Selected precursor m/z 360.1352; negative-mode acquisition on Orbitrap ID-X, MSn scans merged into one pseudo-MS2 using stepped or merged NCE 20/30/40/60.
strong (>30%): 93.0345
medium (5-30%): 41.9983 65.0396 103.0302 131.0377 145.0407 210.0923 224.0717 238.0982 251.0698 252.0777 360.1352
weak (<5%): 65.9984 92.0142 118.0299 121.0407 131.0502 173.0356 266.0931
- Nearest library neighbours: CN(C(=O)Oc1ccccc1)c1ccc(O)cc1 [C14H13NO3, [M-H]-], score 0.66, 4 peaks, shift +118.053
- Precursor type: [M-H]-
- Mass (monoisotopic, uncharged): 361.1426
- Formulas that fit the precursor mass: C21H19N3O3 (-0.5 ppm), C12H25ClFN3O6 (+2.5 ppm), C9H22F2N7O4P (-3.9 ppm); 39 CHNOPSFCl formulas within 5 ppm
- From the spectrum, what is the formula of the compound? C21H19N3O3
- Formula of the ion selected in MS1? C21H18N3O3-
- Which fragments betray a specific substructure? 41.9983 = cyanate
- Groups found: amide, methoxy, benzene ring, pyridine
- 2D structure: COc1ccc(C=NNC(=O)c2cccnc2)cc1COc1ccccc1
